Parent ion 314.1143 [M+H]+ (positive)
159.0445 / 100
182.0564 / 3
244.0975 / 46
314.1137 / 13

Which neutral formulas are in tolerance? C16H15N3O4 (+2.5 ppm), C11H21FNO6P (-6.5 ppm), C11H15F4N3O3 (+6.6 ppm), C10H20ClN3O6 (+9.5 ppm); 45 CHNOPSFCl formulas within 10 ppm. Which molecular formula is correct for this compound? C16H15N3O4. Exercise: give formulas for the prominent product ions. 244.0975 C14H14NO3+, 159.0445 C10H7O2+. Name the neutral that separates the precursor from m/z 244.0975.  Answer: C2H2N2O. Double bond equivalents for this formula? 11. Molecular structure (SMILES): Cc1cccc2cc(C(=O)N3CCOCC3c3ncon3)oc12. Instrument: Bruker timsTOF Pro 2. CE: 20 eV. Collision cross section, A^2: 169.8.
